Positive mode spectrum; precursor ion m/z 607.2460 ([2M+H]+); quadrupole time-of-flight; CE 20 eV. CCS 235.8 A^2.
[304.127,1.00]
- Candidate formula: C13H16F3N3O2
